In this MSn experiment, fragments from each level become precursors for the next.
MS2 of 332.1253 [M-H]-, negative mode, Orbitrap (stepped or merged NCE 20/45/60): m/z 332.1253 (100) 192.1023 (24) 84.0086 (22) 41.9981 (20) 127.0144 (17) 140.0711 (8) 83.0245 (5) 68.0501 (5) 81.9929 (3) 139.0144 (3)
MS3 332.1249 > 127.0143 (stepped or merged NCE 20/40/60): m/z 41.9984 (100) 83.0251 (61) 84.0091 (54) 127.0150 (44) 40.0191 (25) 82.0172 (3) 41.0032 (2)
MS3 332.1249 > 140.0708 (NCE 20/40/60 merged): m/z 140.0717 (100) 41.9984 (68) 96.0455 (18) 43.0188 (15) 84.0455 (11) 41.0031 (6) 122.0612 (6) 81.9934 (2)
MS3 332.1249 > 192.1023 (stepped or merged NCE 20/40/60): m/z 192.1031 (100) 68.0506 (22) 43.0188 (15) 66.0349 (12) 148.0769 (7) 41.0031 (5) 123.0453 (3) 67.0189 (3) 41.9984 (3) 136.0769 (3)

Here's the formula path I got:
C16H18N3O5- -(C12H15NO2)-> C4H3N2O3-
C16H18N3O5- -(C9H8N2O3)-> C7H10NO2-
C16H18N3O5- -(C5H4N2O3)-> C11H14NO2-
Formula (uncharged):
C16H19N3O5
Compound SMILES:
O=C(NC1C2CN(C(=O)c3coc(=O)[nH]3)CC21)C1CC2CCC1O2
